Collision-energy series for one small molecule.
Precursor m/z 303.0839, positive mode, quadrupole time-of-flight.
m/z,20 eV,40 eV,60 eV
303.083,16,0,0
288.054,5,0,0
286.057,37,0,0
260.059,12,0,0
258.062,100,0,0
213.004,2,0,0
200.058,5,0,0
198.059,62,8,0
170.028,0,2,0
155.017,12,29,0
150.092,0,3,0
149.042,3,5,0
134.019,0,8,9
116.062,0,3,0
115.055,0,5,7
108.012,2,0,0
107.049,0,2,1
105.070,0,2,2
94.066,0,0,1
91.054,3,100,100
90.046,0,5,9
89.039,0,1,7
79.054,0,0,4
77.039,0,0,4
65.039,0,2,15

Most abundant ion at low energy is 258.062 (C11H16NO2S2+); at high energy it is 91.054 (C7H7+).
{"adduct": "[M+H]+", "fragments": "286.057 C12H16NO3S2+; 258.062 C11H16NO2S2+; 198.059 C9H12NO2S+; 155.017 C7H7O2S+; 91.054 C7H7+", "formula": "C12H18N2O3S2", "smiles": "c1(S(=O)(=O)N(C)C)cccc(CSC(C)C(N)=O)c1"}
